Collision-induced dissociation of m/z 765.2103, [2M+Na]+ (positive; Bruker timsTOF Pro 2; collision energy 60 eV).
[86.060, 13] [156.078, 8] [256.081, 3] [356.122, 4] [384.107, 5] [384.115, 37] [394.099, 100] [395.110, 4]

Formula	C16H16F3N3O4
Smiles	O=C(Cc1cccc(OCC(F)(F)F)c1)N1CCOCC1c1ncon1
